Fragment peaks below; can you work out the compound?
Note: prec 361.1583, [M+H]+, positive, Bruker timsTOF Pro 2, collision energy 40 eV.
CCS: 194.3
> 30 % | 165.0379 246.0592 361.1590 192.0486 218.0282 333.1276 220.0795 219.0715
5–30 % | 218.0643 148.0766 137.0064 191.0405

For [M+H]+ the neutral molecule weighs 361.1583 - 1.0073 = 360.1510.
Accurate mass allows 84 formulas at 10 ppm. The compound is C19H24N2O3S (+0.7 ppm, 9 rings plus double bonds).
Key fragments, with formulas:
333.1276 C17H21N2O3S+, loss of ethylene (C2H4)
246.0592 C13H12NO2S+, loss of C6H13NO
220.0795 C12H14NOS+, loss of C7H11NO2
218.0282 C11H8NO2S+, loss of C8H17NO
192.0486 C10H10NOS+, loss of C9H15NO2
Bond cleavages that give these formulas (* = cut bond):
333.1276 *Oc1ccc(-c2nc(C)c(C(=O)N(C)CC(O)C3CC3)s2)cc1
246.0592 *C(=O)c1sc(-c2ccc(OCC)cc2)nc1C
220.0795 *c1sc(-c2ccc(OCC)cc2)nc1C
218.0282 *Oc1ccc(-c2nc(C)c(C(*)=O)s2)cc1
All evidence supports C19H24N2O3S with the connectivity CCOc1ccc(-c2nc(C)c(C(=O)N(C)CC(O)C3CC3)s2)cc1.
Note: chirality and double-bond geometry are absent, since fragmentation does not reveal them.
